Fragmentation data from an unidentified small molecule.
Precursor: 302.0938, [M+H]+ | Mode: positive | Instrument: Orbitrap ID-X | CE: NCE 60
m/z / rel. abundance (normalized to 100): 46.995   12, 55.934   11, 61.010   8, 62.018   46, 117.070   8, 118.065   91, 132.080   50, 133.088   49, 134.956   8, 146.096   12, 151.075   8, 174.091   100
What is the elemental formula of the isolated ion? C17H17ClNO2+
Formula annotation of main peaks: 174.091 C11H12NO+, 146.096 C10H12N+, 133.088 C9H11N+, 132.080 C9H10N+, 118.065 C8H8N+
Anyone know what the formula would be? C17H16ClNO2
Rings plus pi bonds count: 10
List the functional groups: amide, benzene ring, aryl chloride
Suggested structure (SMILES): c1cccc2c1CCCN2C(=O)COc1ccccc1Cl
